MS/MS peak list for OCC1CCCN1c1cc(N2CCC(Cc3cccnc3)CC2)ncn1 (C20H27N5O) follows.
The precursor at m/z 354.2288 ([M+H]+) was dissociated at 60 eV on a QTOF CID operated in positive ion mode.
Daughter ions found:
161.082:528[C8H9N4+] 175.098:488[C9H11N4+] 177.113:567[C9H13N4+] 189.115:999[C10H13N4+] 201.114:487[C11H13N4+] 207.124:604[C10H15N4O+] 215.130:640[C12H15N4+] 282.171:586[C16H20N5+]
CCS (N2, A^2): 194.3
